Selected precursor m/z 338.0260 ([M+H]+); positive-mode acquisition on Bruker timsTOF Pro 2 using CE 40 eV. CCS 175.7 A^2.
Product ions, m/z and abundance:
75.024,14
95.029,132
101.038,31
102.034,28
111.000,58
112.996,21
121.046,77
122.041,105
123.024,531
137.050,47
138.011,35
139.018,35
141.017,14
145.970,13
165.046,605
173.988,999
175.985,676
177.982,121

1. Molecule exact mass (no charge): 337.0185
2. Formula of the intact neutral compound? C15H10Cl2FN3O
3. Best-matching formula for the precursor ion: C15H11Cl2FN3O+
4. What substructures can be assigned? aniline nitrogen, benzene ring, aryl fluoride, aryl chloride
5. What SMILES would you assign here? Fc1ccc(-c2nnc(CNc3cc(Cl)ccc3Cl)o2)cc1
